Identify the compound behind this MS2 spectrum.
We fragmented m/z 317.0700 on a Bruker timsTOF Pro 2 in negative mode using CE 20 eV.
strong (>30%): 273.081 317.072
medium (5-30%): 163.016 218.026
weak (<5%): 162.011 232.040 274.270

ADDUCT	[M-H]-
NEUTRAL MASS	318.0771
PRECURSOR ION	C16H14ClN2O3-
FRAGMENTS	273.081 C15H14ClN2O-; 162.011 C9H5ClN-
NEUTRAL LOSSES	CO2 (carbon dioxide) to 273.081
FORMULA	C16H15ClN2O3
RDBE	10
GROUPS	carboxylic acid, amide, benzene ring, pyridine, piperidine, aryl chloride
SMILES	O=C(O)C1CCCN(C(=O)c2ccc3ccc(Cl)cc3n2)C1
